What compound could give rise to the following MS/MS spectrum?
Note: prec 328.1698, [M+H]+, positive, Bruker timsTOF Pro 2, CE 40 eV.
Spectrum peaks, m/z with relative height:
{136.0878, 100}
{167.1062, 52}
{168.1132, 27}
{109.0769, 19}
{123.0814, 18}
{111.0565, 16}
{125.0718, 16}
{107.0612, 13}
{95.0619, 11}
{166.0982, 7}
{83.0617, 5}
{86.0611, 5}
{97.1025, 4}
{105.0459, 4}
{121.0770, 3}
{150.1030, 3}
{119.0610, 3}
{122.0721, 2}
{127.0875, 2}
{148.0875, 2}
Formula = C15H25N3O3S
Smiles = Cn1cc(C2CN(S(=O)(=O)CC3CCCCC3)CCO2)cn1
